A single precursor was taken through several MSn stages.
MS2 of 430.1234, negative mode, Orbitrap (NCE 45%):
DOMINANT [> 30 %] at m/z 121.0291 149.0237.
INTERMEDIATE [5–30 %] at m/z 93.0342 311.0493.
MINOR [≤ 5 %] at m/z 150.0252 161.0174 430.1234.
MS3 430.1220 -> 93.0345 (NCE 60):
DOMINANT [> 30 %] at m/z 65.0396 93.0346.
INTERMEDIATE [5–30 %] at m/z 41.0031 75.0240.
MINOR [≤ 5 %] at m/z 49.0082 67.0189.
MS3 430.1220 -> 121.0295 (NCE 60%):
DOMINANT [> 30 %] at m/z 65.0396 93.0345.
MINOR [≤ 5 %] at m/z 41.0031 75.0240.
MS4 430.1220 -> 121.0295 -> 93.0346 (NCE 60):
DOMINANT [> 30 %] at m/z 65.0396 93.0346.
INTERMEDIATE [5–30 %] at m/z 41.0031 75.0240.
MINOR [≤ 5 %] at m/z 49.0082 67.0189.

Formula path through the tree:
C24H20N3O3S- -(C18H15N3O2S)-> C6H5O-
C24H20N3O3S- -(C17H15N3OS)-> C7H5O2- -(CO)-> C6H5O-
Adduct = [M-H]-
Formula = C24H21N3O3S
Smiles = N#Cc1c(NC(=O)C2COc3ccccc3O2)sc2c1CCN(Cc1ccccc1)C2
